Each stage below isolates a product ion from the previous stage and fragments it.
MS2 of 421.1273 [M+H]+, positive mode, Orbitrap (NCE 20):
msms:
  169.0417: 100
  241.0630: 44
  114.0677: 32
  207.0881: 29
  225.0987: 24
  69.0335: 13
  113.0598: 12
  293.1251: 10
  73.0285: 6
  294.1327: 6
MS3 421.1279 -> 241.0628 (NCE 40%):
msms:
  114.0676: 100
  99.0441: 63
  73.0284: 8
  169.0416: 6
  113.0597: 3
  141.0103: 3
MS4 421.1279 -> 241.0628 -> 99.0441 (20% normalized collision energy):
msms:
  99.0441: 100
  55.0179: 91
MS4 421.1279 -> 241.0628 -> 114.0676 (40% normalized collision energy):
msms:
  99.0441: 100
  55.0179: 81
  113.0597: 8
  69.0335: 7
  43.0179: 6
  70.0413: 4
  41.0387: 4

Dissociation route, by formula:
C19H22ClN4O5+ -(C7H8N4O2)-> C12H14ClO3+ -(C7H7ClO)-> C5H7O2+
C19H22ClN4O5+ -(C7H8N4O2)-> C12H14ClO3+ -(C6H4ClO)-> C6H10O2+
{"formula": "C19H21ClN4O5", "class": "Purines and purine derivatives", "name": "Etofylline clofibrate", "smiles": "Cn1c(=O)c2c(ncn2CCOC(=O)C(C)(C)Oc2ccc(Cl)cc2)n(C)c1=O"}
